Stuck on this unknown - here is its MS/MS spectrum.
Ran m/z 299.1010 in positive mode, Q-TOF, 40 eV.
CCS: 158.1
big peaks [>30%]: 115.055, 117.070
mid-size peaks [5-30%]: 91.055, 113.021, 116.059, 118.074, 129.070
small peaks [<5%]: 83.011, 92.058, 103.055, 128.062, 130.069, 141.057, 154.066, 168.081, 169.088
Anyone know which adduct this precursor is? [M+H]+. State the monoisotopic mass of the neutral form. 298.0929. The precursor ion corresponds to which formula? C14H14F3N2O2+. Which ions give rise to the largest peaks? 117.070 C9H9+, 115.055 C9H7+, 113.021 C3H4F3O+, 91.055 C7H7+. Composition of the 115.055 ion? C9H7+. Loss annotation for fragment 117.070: C5H5F3N2O2. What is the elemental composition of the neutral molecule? C14H13F3N2O2. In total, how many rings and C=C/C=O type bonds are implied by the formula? 8. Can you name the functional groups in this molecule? benzene ring; trifluoromethyl. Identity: 5-(1-phenylcyclopropyl)-3-[(2,2,2-trifluoroethoxy)methyl]-1,2,4-oxadiazole. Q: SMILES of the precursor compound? FC(F)(F)COCc1noc(C2(c3ccccc3)CC2)n1.
